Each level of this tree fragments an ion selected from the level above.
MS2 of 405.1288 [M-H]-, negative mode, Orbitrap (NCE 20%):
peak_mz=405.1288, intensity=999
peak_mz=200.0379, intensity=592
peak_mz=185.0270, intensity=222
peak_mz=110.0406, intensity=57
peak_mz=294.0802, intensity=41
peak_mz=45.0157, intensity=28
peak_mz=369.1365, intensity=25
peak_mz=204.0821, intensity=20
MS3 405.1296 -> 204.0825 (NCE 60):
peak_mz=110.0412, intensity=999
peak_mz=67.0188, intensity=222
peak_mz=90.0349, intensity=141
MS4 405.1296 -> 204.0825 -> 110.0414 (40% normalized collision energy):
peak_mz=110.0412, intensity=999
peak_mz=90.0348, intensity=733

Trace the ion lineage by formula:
C20H22FN2O4S- -(C8H11NO3S)-> C12H11FNO- -(C6H6O)-> C6H5FN-
Neutral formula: C20H23FN2O4S
Candidate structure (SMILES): CCOc1cccc(S(=O)(=O)N2CCC(C(=O)Nc3ccc(F)cc3)CC2)c1
